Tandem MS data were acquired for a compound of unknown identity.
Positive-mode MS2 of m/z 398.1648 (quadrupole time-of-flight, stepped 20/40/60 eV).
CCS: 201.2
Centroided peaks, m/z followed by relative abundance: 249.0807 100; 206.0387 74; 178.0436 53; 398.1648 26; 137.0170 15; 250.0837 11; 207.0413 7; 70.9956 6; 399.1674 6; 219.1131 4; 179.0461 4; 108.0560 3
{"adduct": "[M+H]+", "formula": "C20H23N5O2S", "smiles": "COc1ccccc1C1CNCCN1C(=O)c1sc(-c2cnn(C)c2)nc1C", "name": "2-(2-methoxyphenyl)-1-[4-methyl-2-(1-methyl-1H-pyrazol-4-yl)-1,3-thiazole-5-carbonyl]piperazine"}
